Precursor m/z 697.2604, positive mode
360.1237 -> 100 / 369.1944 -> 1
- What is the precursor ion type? [2M+Na]+
- Best-fit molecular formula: C15H17F2N5O2
- Annotated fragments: 360.1237 C15H17F2N5NaO2+
- MS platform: Bruker timsTOF Pro 2
- Energy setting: 40 eV
- Collision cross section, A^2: 249.8
